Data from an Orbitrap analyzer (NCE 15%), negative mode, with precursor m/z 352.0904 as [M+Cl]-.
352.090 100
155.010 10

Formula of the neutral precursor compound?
C16H19N3O2S
